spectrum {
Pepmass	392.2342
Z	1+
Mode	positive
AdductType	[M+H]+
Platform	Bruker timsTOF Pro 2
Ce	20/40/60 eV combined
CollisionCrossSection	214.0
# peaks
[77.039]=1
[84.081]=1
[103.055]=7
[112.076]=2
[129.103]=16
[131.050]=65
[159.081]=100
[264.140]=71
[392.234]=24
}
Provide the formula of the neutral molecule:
C24H29N3O2
Proposed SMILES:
c1cc(C(=O)Nc2ccc(CN3CCCC(C(N)=O)C3)cc2)ccc1C1CCC1
